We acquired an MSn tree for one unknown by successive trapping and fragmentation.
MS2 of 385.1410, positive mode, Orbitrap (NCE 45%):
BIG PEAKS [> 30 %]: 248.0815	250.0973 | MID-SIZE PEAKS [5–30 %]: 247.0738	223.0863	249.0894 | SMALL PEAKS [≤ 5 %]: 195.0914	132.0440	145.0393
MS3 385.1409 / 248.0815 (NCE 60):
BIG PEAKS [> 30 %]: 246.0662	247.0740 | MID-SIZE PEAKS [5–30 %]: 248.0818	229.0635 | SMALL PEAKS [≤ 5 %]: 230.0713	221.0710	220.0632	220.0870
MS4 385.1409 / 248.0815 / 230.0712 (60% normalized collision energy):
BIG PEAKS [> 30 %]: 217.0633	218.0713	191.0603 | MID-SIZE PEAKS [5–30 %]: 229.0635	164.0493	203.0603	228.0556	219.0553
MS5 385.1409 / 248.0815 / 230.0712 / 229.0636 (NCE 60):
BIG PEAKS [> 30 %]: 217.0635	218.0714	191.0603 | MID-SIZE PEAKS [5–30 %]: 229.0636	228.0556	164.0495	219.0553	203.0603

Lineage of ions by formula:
C21H17N6O2+, minus C6H7N3O gives C15H10N3O+, minus H2O gives C15H8N3+, minus H gives C15H7N3+
Question: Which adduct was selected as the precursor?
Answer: [M+H]+
Question: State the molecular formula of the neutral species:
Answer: C21H16N6O2
Question: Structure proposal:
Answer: O=C(Nc1cccc(Cn2nc3ccccn3c2=O)c1)c1ccc2cncn2c1
